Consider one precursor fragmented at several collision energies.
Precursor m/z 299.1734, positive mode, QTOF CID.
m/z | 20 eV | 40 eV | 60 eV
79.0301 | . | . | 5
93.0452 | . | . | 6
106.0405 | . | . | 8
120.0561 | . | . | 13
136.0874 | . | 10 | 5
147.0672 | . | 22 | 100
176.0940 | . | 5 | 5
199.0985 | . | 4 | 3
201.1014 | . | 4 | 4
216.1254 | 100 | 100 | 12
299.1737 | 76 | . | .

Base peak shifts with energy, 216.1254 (C11H14N5+) first, then 147.0672 (C7H7N4+) at the top of the ramp.
What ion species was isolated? [M+H]+
Main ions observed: 216.1254 C11H14N5+, 147.0672 C7H7N4+, 136.0874 C7H10N3+, 120.0561 C6H6N3+
Identify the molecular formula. C14H18N8
2D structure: Cn1cnnc1C1CCCN1c1nc(C)nc2c1cnn2C
